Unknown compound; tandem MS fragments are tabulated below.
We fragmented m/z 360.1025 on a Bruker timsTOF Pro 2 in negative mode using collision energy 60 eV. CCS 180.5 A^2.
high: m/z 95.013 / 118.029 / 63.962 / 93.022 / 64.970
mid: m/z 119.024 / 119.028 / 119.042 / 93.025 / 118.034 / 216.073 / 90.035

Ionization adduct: [M-H]-
Peak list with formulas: 119.042 C4H9NOS-, 118.029 C7H4NO-, 93.022 C5H3NO-, 64.970 HO2S-, 63.962 O2S-
m/z 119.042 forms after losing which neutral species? C13H9N2O3
Empirical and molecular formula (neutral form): C17H19N3O4S
Equivalents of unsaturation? 10
Please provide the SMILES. CCN(CC)S(=O)(=O)c1ccc(=O)n(Cc2nc3ccccc3o2)c1
